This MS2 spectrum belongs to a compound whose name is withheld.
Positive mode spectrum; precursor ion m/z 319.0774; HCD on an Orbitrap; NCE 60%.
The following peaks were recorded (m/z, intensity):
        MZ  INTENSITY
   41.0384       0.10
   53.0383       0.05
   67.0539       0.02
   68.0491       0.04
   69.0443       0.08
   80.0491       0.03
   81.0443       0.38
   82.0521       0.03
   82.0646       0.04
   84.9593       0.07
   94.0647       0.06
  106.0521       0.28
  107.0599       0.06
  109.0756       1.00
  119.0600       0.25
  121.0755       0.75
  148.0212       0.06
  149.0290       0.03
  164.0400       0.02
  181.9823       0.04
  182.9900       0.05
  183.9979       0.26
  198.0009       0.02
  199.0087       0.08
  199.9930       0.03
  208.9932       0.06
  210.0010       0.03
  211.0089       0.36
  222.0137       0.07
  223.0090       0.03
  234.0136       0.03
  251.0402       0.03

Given [M+H]+, one obtains M = 319.0774 - 1.0073 = 318.0701 Da.
41 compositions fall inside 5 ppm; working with C15H15ClN4S (-1.5 ppm; RDBE 10).
Working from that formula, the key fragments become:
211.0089 C9H8ClN2S+, loss of C6H8N2
121.0755 C7H9N2+, loss of C8H7ClN2S
109.0756 C6H9N2+, loss of C9H7ClN2S
106.0521 C6H6N2+, loss of C9H10ClN2S
81.0443 C4H5N2+, loss of C11H11ClN2S
Solution: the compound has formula C15H15ClN4S and SMILES Cc1ccc(Cl)c2sc(N3CC(Cn4ccnc4)C3)nc12.
